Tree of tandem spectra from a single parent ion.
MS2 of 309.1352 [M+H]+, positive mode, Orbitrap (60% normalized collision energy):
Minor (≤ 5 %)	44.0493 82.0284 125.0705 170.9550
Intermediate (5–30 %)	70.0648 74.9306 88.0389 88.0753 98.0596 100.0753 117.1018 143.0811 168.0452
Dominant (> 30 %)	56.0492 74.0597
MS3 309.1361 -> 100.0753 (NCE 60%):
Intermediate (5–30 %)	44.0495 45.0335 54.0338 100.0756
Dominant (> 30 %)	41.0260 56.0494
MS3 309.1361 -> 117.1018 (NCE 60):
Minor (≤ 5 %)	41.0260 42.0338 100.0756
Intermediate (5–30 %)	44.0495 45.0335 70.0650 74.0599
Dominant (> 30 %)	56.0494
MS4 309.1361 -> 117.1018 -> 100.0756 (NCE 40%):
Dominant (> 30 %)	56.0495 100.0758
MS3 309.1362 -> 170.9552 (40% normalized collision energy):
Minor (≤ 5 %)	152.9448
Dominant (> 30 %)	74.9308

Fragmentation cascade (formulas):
C14H18FN4O3+ -(C9H8FN3O2)-> C5H10NO+
C14H18FN4O3+ -(C9H5FN2O2)-> C5H13N2O+ -(H3N)-> C5H10NO+
formula	C14H17FN4O3
smiles	NCC1CN(C(=O)NCc2noc3ccc(F)cc23)CCO1
